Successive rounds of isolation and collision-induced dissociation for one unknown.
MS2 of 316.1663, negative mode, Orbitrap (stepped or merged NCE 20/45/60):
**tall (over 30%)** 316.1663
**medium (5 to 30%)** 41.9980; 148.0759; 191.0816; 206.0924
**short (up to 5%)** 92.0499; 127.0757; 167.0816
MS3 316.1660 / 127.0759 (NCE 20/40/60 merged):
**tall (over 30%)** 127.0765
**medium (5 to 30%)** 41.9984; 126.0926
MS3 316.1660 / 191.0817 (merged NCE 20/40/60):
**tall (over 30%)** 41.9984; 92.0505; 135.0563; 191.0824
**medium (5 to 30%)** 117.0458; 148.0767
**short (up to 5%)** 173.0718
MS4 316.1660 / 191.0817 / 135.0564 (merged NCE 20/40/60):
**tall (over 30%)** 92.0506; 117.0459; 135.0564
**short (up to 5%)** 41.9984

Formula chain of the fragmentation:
C17H22N3O3-, minus C7H11NO gives C10H11N2O2-, minus C3H4O gives C7H7N2O-
What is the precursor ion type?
[M-H]-
Molecular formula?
C17H23N3O3
Give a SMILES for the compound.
C(C)C(=O)Nc1ccc(C(=O)NNC(=O)C2CCCCC2)cc1
Common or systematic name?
N-(4-{[2-(cyclohexylcarbonyl)hydrazino]carbonyl}phenyl)propanamide
